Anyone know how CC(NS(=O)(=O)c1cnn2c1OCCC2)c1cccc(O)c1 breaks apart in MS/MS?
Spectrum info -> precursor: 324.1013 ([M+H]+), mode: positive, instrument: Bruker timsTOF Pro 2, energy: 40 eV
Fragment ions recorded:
Mass: 77.038 91.054 93.070 95.024 96.032 97.040 103.054 121.065 123.055 124.064 139.051 144.045 146.986 158.986 176.013 187.018 204.044
RelativeIntensity: 11 11 17 15 22 18 18 69 8 100 14 13 18 16 52 31 96
CCS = 167.9
